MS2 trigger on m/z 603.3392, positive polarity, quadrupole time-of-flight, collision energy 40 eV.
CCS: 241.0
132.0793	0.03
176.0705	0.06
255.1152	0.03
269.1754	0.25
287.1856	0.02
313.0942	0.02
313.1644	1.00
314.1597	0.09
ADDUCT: [2M+Na]+
FORMULA: C15H22N4O2
RDBE: 7
SMILES: O=C(O)C12CC1CCCN2Cc1nnc2n1CCCCC2
